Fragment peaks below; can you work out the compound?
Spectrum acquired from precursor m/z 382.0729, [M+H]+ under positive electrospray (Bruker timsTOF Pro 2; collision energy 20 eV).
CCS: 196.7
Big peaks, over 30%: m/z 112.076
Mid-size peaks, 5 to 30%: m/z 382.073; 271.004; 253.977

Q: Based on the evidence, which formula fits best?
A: C17H17Cl2N3O3
Q: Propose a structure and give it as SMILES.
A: Cc1oc(-c2ccc(Cl)c(Cl)c2)nc1C(=O)NC1CCN(C)C(=O)C1
